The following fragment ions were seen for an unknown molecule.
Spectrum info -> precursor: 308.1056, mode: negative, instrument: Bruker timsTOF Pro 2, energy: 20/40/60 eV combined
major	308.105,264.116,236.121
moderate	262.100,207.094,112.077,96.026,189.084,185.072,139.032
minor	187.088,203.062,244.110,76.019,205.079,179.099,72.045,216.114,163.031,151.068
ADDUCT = [M-H]-
FORMULA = C14H16FN3O4
SMILES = CNC(=O)C1CCC(C(=O)O)N(C(=O)c2ccc(F)cn2)C1
